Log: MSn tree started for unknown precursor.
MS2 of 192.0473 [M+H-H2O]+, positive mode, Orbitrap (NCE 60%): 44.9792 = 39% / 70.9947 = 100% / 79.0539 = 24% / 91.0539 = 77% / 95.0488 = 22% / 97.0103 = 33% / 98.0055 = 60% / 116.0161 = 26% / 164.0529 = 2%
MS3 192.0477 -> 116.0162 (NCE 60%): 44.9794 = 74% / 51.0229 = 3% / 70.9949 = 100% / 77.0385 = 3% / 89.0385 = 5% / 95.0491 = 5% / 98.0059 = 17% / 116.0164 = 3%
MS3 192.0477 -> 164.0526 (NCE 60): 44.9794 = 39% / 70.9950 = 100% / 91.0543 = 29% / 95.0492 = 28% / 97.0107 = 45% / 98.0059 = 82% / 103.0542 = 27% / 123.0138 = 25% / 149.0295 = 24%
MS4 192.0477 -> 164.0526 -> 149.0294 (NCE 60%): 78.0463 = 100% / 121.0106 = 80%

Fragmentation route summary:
C10H10NOS+ -(CO)-> C9H10NS+ -(CH3)-> C8H7NS+
Formula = C10H11NO2S
Smiles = O=C(O)C1C2CCC1(c1cscn1)C2
